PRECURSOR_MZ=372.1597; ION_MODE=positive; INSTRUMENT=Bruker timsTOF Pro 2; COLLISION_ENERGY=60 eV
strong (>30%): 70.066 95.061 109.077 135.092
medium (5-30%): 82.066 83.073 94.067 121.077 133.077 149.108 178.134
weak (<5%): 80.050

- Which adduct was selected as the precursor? [M+H]+
- Give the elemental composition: C19H22ClN5O
- Predicted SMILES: Cn1nccc1C1CCCN(CCc2nc(-c3cccc(Cl)c3)no2)C1
- Best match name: 1-{2-[3-(3-chlorophenyl)-1,2,4-oxadiazol-5-yl]ethyl}-3-(1-methyl-1H-pyrazol-5-yl)piperidine
